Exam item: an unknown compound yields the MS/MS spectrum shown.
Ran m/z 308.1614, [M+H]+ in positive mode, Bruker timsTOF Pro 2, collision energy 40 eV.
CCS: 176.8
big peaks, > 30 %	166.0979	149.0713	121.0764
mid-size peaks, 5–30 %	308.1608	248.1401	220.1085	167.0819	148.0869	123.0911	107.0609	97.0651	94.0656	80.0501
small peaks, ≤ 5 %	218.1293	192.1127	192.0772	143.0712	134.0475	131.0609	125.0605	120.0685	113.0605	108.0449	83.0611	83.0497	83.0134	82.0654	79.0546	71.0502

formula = C15H21N3O4
smiles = Cn1cncc1C1CC1C(=O)NC1(CC(=O)O)CCCOC1
name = rac-2-{3-[(1R,2R)-2-(1-methyl-1H-imidazol-5-yl)cyclopropaneamido]oxan-3-yl}acetic acid
